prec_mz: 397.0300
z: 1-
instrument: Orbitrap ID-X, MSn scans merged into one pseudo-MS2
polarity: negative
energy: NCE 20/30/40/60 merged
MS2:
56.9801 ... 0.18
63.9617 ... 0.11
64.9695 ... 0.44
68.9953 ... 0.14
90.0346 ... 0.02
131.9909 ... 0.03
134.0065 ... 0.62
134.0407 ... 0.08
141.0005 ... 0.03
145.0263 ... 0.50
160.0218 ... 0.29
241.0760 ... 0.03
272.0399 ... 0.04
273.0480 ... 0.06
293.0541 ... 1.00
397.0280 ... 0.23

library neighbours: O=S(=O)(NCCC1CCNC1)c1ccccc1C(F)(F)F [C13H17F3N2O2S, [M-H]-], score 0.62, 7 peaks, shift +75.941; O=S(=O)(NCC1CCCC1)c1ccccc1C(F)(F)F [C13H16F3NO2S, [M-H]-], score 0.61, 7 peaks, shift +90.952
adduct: [M-H]-
formula: C17H13F3N2O2S2
fragments: 68.9953 CF3-
groups: sulfonamide, benzene ring, pyridine, thiophene, trifluoromethyl
smiles: O=S(=O)(NCc1ccnc(-c2ccsc2)c1)c1ccccc1C(F)(F)F
